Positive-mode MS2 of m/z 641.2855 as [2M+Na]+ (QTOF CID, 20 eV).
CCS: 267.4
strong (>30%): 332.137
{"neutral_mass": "309.1477", "formula": "C18H19N3O2", "precursor_ion": "C36H38N6NaO4+", "fragments": "332.137 C18H19N3NaO2+"}
